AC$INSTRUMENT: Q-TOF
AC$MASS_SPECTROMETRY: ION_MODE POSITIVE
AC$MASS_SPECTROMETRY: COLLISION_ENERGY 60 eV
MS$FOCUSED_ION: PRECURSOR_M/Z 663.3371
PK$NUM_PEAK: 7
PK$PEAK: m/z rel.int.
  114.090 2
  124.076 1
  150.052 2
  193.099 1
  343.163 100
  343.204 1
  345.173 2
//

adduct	[2M+Na]+
formula	C17H24N2O4
smiles	CCN(CC(=O)NCC1CCCO1)Cc1cccc2c1OCO2
name	2-{[(1,3-dioxaindan-4-yl)methyl](ethyl)amino}-N-[(oxolan-2-yl)methyl]acetamide
